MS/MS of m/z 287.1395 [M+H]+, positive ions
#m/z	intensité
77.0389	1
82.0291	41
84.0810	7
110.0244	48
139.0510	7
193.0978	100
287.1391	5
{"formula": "C16H18N2O3", "diagnostic_ions": "84.0810 = tetrahydropyridinium (piperidine type)", "smiles": "Cc1cc(C(=O)N2CCC(Oc3ccccc3)CC2)on1", "instrument": "Bruker timsTOF Pro 2", "collision_energy": "20/40/60 eV combined", "ccs": "170.0"}
